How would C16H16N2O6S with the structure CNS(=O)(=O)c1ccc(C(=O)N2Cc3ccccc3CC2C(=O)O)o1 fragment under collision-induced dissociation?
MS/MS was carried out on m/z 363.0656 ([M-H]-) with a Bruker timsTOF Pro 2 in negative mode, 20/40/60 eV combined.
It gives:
363.067 [1.00] <C16H15N2O6S->, 319.077 [0.48] <C15H15N2O4S->, 93.997 [0.26] <CH4NO2S->, 291.082 [0.26] <C14H15N2O3S->,
224.072 [0.25] <C14H10NO2->, 124.040 [0.11] <C6H6NO2->, 240.091 [0.10], 198.093 [0.08] <C13H12NO->,
160.007 [0.08] <C5H6NO3S->, 200.072 [0.06] <C12H10NO2->, 255.114 [0.04], 64.972 [0.03] <HO2S->,
81.022 [0.03] <C4H3NO->, 196.078 [0.02] <C13H10NO->
CCS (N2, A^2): 176.8
